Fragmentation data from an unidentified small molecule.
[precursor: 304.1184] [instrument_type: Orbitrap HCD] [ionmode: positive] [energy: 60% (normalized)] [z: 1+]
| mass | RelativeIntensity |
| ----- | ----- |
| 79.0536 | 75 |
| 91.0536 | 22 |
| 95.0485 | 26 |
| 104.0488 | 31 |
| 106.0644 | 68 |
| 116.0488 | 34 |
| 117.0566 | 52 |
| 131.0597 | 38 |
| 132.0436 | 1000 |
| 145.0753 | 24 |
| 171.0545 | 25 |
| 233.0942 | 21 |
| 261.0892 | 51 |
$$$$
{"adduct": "[M+H]+", "neutral_mass": "303.1120", "precursor_ion": "C17H14N5O+", "fragments": "117.0566 C8H7N+, 116.0488 C8H6N+, 79.0536 C6H7+", "formula": "C17H13N5O", "rdbe": "14", "groups": "benzene ring; pyridine", "smiles": "c1cccc2[nH]cc(-c3nnnn3-c3ccc(C)cc3)c(=O)c12"}
